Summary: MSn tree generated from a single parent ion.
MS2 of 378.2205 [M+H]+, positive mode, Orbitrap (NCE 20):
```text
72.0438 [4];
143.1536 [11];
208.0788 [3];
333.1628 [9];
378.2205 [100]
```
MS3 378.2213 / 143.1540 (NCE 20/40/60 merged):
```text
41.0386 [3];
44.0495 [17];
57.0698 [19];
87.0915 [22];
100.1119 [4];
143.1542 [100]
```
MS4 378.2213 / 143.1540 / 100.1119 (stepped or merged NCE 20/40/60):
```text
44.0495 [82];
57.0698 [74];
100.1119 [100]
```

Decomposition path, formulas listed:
C20H32N3O2S+, minus C12H13NO2S gives C8H19N2+, minus C2H5N gives C6H14N+
FORMULA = C20H31N3O2S
SMILES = CC(C)CN1CCN(C(=O)C2CCc3sc(C(=O)N(C)C)cc3C2)CC1
NAME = N,N-DIMETHYL-5-[4-(2-METHYLPROPYL)PIPERAZINE-1-CARBONYL]-4,5,6,7-TETRAHYDRO-1-BENZOTHIOPHENE-2-CARBOXAMIDE
